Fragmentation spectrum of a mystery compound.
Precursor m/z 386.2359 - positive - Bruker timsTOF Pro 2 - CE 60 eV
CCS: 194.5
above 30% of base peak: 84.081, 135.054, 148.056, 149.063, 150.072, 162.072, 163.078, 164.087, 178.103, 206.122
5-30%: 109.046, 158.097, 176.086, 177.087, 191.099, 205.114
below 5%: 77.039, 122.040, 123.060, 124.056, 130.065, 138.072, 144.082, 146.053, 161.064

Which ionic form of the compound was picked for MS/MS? [M+H]+
Which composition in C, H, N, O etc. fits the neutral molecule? C21H28FN5O
Translate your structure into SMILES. CCN1CCN(c2ccc(F)cc2C(C)NC(=O)c2n[nH]c3c2CCC3)CC1
